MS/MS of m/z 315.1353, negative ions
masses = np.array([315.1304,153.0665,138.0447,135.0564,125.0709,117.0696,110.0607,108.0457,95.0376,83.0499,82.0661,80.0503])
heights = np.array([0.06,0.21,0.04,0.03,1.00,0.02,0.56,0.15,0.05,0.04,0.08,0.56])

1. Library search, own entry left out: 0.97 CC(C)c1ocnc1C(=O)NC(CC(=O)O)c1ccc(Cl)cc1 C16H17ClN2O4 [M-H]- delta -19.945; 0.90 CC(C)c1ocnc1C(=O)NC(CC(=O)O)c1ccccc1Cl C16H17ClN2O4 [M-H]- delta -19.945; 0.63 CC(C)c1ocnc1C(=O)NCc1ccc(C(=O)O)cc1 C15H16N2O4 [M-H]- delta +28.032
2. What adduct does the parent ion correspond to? [M-H]-
3. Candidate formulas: C17H20N2O4 (+0.9 ppm), C12H23F3N2O2S (-2.1 ppm), C8H25N6O3PS (-6.5 ppm), C16H23F2O2P (+7.0 ppm), C12H26F2N2OS2 (-9.1 ppm); 47 CHNOPSFCl formulas within 10 ppm
4. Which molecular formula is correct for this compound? C17H20N2O4
5. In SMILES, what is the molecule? Cc1ccc(C(CC(=O)O)NC(=O)c2ncoc2C(C)C)cc1
6. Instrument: Bruker timsTOF Pro 2
7. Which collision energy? 40 eV
8. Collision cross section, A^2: 182.4
